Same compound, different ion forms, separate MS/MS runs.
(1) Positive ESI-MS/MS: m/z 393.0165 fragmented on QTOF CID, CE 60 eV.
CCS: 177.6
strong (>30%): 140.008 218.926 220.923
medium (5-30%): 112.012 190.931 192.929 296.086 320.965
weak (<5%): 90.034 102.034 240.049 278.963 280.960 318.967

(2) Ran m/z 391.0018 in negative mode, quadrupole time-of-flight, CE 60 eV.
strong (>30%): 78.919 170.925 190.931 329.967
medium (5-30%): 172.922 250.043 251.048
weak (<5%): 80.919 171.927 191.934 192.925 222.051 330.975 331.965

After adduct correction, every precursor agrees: 392.0092 from 393.0165 as [M+H]+; 392.0091 from 391.0018 as [M-H]-.
1. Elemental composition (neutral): C16H11BrF2N4O
2. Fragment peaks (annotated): from the [M-H]- precursor, 190.931 C6H2BrF2-, 170.925 C6HBrF-, 78.919 Br-
3. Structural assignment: c1(C(=O)Nc2nc(C)nn2-c2ccccc2)c(F)cc(Br)cc1F
